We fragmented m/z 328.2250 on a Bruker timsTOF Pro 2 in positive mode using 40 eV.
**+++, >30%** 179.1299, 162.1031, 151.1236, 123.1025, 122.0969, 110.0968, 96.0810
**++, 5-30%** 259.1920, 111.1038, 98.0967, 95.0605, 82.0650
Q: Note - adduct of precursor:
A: [M+H]+
Q: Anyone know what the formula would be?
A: C17H25N7
Q: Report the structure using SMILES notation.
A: c1cn(CC2CCCCN2Cc2nnc(C3CC3)n2C2CC2)nn1
Q: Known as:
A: 1-[(4,5-dicyclopropyl-4H-1,2,4-triazol-3-yl)methyl]-2-[(1H-1,2,3-triazol-1-yl)methyl]piperidine
